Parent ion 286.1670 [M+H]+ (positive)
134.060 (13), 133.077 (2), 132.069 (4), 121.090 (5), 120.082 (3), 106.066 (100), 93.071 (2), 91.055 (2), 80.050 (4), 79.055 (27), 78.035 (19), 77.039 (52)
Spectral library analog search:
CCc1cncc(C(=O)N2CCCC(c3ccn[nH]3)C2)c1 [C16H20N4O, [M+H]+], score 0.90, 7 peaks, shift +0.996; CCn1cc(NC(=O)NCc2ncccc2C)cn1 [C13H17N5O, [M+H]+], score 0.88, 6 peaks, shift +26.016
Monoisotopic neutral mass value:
285.1590
Formulas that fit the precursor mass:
C7H21ClFN9 (+1.7 ppm), C15H19N5O (+2.7 ppm), C11H24FNO6 (+3.4 ppm); 14 CHNOPSFCl formulas within 10 ppm
What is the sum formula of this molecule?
C15H19N5O
Which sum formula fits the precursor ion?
C15H20N5O+
Peak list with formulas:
106.066 C7H8N+, 78.035 C5H4N+, 77.039 C6H5+
rdbe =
9
SMILES:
CCc1cncc(C(=O)N2CCCC2Cn2ccnn2)c1
Instrument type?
Bruker timsTOF Pro 2
Which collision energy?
60 eV
Collision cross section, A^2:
168.4
